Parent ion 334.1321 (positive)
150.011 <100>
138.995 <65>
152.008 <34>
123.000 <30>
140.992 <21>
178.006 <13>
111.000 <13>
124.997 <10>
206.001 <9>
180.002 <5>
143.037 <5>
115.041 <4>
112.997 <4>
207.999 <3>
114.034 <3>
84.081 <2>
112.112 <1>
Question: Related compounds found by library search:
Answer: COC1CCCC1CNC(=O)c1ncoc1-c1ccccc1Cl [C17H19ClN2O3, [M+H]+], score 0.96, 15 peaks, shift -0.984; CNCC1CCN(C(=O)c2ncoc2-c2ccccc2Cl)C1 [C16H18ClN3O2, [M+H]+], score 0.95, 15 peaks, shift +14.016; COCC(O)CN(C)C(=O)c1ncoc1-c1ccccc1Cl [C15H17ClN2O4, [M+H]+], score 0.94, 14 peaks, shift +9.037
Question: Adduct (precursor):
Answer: [M+H]+
Question: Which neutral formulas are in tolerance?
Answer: C10H19F4N5OS (+0.5 ppm), C17H20ClN3O2 (+1.3 ppm), C14H24Cl2F3N (+3.1 ppm), C9H24ClN5O4S (+3.2 ppm), C8H21F2N7OS2 (+9.4 ppm); 58 CHNOPSFCl formulas within 10 ppm
Question: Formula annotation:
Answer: C17H20ClN3O2
Question: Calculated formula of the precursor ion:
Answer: C17H21ClN3O2+
Question: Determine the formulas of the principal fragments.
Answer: 206.001 C10H5ClNO2+; 178.006 C9H5ClNO+; 150.011 C8H5ClN+; 115.041 C8H5N+; 114.034 C8H4N+; 111.000 C6H4Cl+
Question: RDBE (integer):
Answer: 9
Question: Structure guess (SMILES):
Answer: CC(N)C1CCCN(C(=O)c2ncoc2-c2ccccc2Cl)C1
Question: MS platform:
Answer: Bruker timsTOF Pro 2
Question: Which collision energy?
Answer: 60 eV
Question: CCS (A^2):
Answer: 171.1
